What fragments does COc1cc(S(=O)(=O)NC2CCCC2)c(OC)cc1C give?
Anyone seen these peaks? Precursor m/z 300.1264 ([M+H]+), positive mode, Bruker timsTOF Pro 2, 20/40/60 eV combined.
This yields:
77.040 (21) C6H5+
78.048 (6)
91.055 (67) C7H7+
93.034 (3)
93.070 (5) C7H9+
106.042 (9) C7H6O+
108.058 (6) C7H8O+
119.049 (4) C8H7O+
121.030 (5)
121.066 (22) C8H9O+
123.080 (45) C8H11O+
124.052 (5)
136.052 (8) C8H8O2+
139.076 (19) C8H11O2+
151.075 (66) C9H11O2+
167.070 (29)
215.038 (100) C9H11O4S+
Ion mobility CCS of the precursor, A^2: 237.5
